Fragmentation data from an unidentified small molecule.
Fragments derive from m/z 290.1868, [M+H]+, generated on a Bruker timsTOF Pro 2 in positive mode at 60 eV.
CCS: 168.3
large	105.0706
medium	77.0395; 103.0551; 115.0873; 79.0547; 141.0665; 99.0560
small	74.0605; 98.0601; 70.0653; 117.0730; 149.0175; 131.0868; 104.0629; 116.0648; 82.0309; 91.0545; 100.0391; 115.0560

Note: [M+H]+ assumed; M = 290.1868 - 1.0073 = 289.1795 Da.
Even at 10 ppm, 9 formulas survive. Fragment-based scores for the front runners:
C9H23N9S -0.7 ppm, 71%
C16H23N3O2 +1.7 ppm, 95%
C13H24FN3O3 -2.2 ppm, 25%
C9H20FN9O +7.1 ppm, 85%
C13H27N3O2S -9.9 ppm, 23%
Anyone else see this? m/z 141.0665 fits C6H9N2O2+ from C16H23N3O2 but nothing from C9H20FN9O.
With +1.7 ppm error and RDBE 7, C16H23N3O2 fits the fragments better than the alternatives.
Fragment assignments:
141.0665 C6H9N2O2+, loss of C10H15N
115.0873 C5H11N2O+, loss of C11H13NO
105.0706 C8H9+, loss of C8H15N3O2
103.0551 C8H7+, loss of C8H17N3O2
99.0560 C4H7N2O+, loss of C12H17NO
98.0601 C5H8NO+, loss of C11H16N2O
79.0547 C6H7+, loss of C10H17N3O2
77.0395 C6H5+, loss of C10H19N3O2; phenyl
74.0605 C3H8NO+, loss of C13H16N2O
Putative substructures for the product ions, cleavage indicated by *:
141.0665 *C(=O)N1CC(NC(C)=O)C1
115.0873 *N1CC(NC(C)=O)C1
98.0601 *CC(C*)NC(C)=O
79.0547 *c1cccc(*)c1
The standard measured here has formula C16H23N3O2 and structure CC(=O)NC1CN(C(=O)NCC(C)c2cccc(C)c2)C1.
